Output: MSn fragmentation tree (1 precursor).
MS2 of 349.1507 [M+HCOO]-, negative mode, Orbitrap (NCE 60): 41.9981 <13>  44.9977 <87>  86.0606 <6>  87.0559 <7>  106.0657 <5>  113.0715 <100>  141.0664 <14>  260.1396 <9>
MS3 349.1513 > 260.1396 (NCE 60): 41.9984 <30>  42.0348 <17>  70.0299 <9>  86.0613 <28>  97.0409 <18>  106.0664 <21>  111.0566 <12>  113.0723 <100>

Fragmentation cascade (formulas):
C16H21N4O5- -(C2H3NO3)-> C14H18N3O2-
Question: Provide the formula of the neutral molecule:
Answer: C15H20N4O3
Question: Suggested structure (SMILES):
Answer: C(C)(NC(N)=O)C(=O)NC1CCN(c2ccc(C)cc2)C1=O
